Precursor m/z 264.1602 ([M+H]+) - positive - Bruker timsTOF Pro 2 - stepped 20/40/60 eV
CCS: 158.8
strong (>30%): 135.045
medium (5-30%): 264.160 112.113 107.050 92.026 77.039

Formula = C15H21NO3
Smiles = COc1ccc(C(=O)N2CCCC(C)C2CO)cc1
